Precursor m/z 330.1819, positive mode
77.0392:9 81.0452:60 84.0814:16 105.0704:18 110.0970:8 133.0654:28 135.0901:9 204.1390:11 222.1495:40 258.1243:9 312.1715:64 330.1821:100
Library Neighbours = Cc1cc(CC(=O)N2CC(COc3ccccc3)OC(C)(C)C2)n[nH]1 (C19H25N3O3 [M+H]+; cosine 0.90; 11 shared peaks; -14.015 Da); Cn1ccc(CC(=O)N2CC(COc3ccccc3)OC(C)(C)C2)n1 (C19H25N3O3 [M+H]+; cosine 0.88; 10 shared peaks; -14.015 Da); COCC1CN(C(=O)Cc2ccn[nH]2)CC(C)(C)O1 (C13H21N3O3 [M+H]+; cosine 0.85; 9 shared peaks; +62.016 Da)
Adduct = [M+H]+
Candidate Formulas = C13H26F3N3OS (-0.7 ppm), C18H23N3O3 (+2.1 ppm), C16H28NO4P (-3.0 ppm), C14H27F3NO2P (+4.5 ppm); 35 CHNOPSFCl formulas within 10 ppm
Formula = C18H23N3O3
Neutral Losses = H2O (water) to 312.1715
Name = 1-[2,2-dimethyl-6-(phenoxymethyl)morpholin-4-yl]-2-(1H-pyrazol-5-yl)ethan-1-one
Smiles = CC1(C)CN(C(=O)Cc2ccn[nH]2)CC(COc2ccccc2)O1
Instrument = Bruker timsTOF Pro 2
Collision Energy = 20/40/60 eV combined
Ccs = 183.8
